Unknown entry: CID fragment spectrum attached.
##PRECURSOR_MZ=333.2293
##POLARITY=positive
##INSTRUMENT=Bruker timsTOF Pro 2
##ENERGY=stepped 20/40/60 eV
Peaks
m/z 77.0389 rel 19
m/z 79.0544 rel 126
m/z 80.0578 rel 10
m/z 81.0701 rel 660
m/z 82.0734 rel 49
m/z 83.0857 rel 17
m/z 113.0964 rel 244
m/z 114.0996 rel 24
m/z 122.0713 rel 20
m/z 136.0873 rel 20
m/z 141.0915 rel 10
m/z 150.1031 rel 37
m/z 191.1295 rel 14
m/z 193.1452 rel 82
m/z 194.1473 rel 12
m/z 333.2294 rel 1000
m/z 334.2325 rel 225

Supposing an [M+H]+ ion, M works out to 333.2293 - 1.0073 = 332.2220 Da.
Within 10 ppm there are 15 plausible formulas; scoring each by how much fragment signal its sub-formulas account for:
C11H28N10S +0.3 ppm, 79%
C18H28N4O2 +2.4 ppm, 80%
C13H26F2N8 -8.5 ppm, 79%
Fragments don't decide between C18H28N4O2 and C11H28N10S here. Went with C18H28N4O2 (+2.4 ppm, RDBE 7).
Main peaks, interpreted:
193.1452 C10H17N4+, loss of C8H12O2
150.1031 C8H12N3+, loss of C10H17NO2
113.0964 C7H13O+, loss of C11H16N4O
81.0701 C6H9+, loss of C12H20N4O2
79.0544 C6H7+, loss of C12H22N4O2
Fragmentation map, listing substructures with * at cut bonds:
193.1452 *N1CCCN(c2ccc(C)nn2)CC1
113.0964 *C1(COC)CCCC1
81.0701 *CC1(*)CCCC1
79.0544 *CC1(*)CCCC1
Formula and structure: C18H28N4O2; COCC1(C(=O)N2CCCN(c3ccc(C)nn3)CC2)CCCC1
Isomers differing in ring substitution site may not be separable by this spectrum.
